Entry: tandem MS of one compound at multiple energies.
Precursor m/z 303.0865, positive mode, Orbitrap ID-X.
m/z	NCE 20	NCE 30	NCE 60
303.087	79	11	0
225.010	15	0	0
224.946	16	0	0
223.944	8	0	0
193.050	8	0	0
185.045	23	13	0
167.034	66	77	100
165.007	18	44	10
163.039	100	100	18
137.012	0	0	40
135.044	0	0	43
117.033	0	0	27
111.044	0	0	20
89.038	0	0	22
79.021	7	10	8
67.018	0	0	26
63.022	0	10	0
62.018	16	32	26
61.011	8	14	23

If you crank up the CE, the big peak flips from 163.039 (C9H7O3+) to 167.034 (C8H7O4+).
Adduct	[M+H]+
Fragments	167.034 C8H7O4+, 163.039 C9H7O3+, 135.044 C8H7O2+, 117.033 C8H5O+, 111.044 C6H7O2+, 89.038 C7H5+
Formula	C16H14O6
Class	Flavonoids / O-methylated flavonoids
Np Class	Shikimates and Phenylpropanoids; Flavonoids
Smiles	c1c(O)cc(C2CC(=O)c3c(O)cc(OC)cc3O2)cc1O
Name	Blumeatin
Reported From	Vitex agnus-castus, Dodonaea viscosa
